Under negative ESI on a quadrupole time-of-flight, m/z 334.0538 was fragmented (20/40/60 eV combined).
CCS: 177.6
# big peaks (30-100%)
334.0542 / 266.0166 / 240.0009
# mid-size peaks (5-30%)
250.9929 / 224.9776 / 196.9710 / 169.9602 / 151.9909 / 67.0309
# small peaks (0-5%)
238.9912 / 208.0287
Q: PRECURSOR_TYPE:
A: [M-H]-
Q: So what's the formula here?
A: C14H14ClN5OS
Q: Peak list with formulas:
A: 266.0166 C11H9ClN3OS-, 250.9929 C10H6ClN3OS-, 240.0009 C9H7ClN3OS-, 224.9776 C8H4ClN3OS-, 67.0309 C3H3N2-
Q: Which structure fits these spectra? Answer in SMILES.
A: COc1ccc(Cl)cc1-c1nnc(SCCn2cccn2)[nH]1
